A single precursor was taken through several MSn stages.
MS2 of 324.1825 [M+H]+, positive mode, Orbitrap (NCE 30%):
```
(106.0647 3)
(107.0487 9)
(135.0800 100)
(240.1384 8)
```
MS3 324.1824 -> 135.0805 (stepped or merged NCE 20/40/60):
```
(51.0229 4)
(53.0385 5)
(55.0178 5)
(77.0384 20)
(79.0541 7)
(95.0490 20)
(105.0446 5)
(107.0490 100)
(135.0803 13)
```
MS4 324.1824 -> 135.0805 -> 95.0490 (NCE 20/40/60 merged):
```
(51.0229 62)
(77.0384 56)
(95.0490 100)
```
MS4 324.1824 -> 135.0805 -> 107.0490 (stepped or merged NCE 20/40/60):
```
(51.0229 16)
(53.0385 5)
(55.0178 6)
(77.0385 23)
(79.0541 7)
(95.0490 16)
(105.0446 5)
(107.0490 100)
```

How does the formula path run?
C18H22N5O+ -(C9H11N5)-> C9H11O+ -(C3H4)-> C6H7O+
C18H22N5O+ -(C9H11N5)-> C9H11O+ -(C2H4)-> C7H7O+
Question: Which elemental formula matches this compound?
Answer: C18H21N5O
Question: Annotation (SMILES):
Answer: c1cc(CNc2ncn[nH]2)ccc1NCc1ccc(OCC)cc1
